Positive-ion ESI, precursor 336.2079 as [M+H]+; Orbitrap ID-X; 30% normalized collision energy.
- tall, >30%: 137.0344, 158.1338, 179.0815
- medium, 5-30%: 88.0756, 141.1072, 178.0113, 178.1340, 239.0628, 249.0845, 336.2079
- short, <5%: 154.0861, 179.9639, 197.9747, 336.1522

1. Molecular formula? C18H26FN3O2
2. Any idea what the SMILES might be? CC(C)Oc1cnccc1NC(=O)N1C2CCC1CC(CCF)C2
